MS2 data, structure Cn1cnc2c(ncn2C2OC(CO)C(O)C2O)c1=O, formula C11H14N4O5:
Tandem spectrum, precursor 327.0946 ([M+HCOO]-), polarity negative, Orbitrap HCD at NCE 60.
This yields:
peak_mz            RelativeIntensity
-------------------------------------
149.046            100
44.998             35
134.023            17
